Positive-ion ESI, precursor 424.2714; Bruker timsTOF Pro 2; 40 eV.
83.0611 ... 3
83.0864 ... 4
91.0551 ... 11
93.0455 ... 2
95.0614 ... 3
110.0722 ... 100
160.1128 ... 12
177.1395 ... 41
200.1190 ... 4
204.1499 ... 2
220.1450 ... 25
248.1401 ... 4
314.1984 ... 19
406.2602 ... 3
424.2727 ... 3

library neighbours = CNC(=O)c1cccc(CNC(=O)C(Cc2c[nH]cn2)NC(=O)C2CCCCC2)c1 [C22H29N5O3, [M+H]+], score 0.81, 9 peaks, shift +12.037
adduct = [M+H]+
formula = C24H33N5O2
groups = amide; tertiary amine; benzene ring; pyrrolidine; imidazole
smiles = O=C(NC(Cc1c[nH]cn1)C(=O)NC1CCN(Cc2ccccc2)C1)C1CCCCC1
